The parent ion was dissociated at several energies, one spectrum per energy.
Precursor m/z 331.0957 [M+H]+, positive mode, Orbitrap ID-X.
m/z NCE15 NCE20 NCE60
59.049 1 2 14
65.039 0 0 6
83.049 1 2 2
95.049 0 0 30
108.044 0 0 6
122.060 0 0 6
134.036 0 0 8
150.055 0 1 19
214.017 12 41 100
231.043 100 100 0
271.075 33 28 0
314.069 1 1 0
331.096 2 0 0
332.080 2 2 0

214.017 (C8H8NO4S+) becomes the base peak at high energy, while 231.043 (C8H11N2O4S+) holds that role at low energy.
Q: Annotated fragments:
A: 271.075 C11H15N2O4S+; 231.043 C8H11N2O4S+; 214.017 C8H8NO4S+; 150.055 C8H8NO2+; 59.049 C3H7O+
Q: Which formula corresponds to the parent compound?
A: C13H18N2O6S
Q: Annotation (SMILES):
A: COc1ccc(S(=O)(=O)NC(C)(C)CC(=O)O)cc1C(N)=O
